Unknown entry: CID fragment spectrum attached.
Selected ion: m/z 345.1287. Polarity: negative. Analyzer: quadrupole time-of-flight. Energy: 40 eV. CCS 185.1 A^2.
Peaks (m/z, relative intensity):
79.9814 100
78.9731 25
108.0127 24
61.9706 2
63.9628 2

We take [M-H]-, so the intact neutral weighs 345.1287 + 1.0073 = 346.1360 Da.
Formula: C18H22N2O3S, +2.5 ppm, RDBE 9 (one of 79 candidates at 10 ppm).
The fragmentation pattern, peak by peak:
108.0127 C2H6NO2S-, loss of C16H15NO
79.9814 H2NO2S-, loss of C18H19NO
78.9731 HNO2S-, loss of C18H20NO
Give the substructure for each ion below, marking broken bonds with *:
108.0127 *C(C)S(N)(=O)=O
79.9814 *S(N)(=O)=O
78.9731 *S(N)(=O)=O
Structure: c1ccccc1C(CCc1ccccc1)NC(=O)C(C)S(N)(=O)=O (C18H22N2O3S).
A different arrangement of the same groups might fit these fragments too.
